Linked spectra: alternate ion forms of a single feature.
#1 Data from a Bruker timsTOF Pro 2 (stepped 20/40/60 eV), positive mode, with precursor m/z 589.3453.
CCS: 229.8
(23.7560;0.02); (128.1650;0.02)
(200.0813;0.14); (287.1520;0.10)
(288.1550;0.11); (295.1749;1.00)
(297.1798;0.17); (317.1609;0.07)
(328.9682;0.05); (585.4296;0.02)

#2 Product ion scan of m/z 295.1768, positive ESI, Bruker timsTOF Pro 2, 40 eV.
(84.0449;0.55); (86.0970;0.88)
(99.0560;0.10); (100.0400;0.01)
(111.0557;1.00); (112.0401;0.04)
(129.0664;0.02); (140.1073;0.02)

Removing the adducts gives 294.1690 from 589.3453 as [2M+H]+; 294.1695 from 295.1768 as [M+H]+.
{"formula": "C14H22N4O3", "fragments": "from the [M+H]+ precursor, 112.0401 C5H6NO2+; 111.0557 C5H7N2O+; 99.0560 C4H7N2O+; 86.0970 C5H12N+; 84.0449 C4H6NO+", "smiles": "Cc1noc(CCNC(=O)C2CC(=O)N(CC(C)C)C2)n1"}
